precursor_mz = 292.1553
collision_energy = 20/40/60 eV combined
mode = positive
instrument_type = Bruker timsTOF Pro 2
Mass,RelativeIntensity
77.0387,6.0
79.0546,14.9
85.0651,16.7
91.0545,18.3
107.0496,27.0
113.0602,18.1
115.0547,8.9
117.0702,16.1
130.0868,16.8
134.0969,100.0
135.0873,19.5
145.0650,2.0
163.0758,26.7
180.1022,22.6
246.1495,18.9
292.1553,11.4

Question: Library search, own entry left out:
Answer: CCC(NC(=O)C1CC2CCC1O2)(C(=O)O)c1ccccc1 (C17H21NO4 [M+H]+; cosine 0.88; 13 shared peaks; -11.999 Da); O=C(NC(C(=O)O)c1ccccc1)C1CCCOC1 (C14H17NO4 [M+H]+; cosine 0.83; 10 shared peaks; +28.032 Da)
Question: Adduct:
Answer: [M+H]+
Question: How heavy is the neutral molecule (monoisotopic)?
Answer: 291.1471
Question: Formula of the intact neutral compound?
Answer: C16H21NO4
Question: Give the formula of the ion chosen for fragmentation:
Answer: C16H22NO4+
Question: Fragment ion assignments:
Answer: 163.0758 C10H11O2+, 134.0969 C9H12N+, 107.0496 C7H7O+
Question: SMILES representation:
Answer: C(C)C(NC(=O)C1CCCOC1)(C(=O)O)c1ccccc1
